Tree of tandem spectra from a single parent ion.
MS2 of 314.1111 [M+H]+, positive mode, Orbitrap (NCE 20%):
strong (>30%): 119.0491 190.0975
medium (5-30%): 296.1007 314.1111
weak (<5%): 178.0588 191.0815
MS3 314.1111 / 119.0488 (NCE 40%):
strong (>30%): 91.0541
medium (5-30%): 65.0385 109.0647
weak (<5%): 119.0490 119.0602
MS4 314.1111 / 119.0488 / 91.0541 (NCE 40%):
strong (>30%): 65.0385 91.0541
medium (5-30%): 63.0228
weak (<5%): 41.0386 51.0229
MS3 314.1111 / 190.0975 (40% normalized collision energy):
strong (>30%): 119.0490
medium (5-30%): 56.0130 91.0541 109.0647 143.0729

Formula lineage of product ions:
C14H15F3N3O2+, minus C4H3F3O gives C10H12N3O+
Q: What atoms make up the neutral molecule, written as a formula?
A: C14H14F3N3O2
Q: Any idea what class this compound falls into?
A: Azoles / Oxadiazoles
Q: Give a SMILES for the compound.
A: Cc1cccc(-c2nc(CNC(=O)CCC(F)(F)F)no2)c1
